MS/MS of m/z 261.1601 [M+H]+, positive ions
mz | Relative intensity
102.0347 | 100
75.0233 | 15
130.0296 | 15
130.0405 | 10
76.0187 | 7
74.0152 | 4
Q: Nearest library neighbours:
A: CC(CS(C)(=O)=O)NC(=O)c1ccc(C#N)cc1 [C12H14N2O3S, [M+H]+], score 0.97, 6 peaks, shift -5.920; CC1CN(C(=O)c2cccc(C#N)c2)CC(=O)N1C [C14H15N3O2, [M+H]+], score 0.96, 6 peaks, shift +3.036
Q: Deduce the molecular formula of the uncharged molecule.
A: C15H20N2O2
Q: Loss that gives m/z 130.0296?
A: C7H17NO
Q: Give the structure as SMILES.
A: COCCN(CC(C)C)C(=O)c1cccc(C#N)c1
Q: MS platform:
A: Bruker timsTOF Pro 2
Q: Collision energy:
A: 60 eV
Q: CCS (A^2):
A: 163.3
